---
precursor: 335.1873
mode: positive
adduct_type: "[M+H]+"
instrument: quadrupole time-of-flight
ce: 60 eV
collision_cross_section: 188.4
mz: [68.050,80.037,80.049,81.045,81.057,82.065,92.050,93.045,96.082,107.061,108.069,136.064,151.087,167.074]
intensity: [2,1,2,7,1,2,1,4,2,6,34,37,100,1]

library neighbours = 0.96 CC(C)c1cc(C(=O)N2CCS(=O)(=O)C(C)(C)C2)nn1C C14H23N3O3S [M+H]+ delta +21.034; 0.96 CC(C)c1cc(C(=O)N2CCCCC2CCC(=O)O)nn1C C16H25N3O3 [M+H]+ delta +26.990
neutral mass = 334.1794
candidate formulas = C8H25F2N8O2P (-1.8 ppm), C20H22N4O (+2.0 ppm), C12H26F4N4S (-4.2 ppm); 32 CHNOPSFCl formulas within 10 ppm
formula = C20H22N4O
smiles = CC(C)c1cc(C(=O)Nc2ccccc2Cc2cccnc2)nn1C
